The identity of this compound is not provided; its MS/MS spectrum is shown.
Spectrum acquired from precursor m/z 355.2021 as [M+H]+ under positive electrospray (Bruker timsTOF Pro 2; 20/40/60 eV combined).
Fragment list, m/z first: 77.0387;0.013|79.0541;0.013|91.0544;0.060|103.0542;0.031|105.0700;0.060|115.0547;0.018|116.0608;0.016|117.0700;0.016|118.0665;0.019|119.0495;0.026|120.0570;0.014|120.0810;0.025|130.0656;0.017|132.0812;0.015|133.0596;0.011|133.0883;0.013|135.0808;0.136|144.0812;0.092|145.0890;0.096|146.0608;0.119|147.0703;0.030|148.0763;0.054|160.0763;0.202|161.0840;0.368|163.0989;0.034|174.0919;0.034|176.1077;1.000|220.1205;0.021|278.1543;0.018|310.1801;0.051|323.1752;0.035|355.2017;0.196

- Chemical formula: C21H26N2O3
- Give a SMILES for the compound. COCc1ccc(CNC(=O)CNc2c(OC)ccc3c2CCC3)cc1
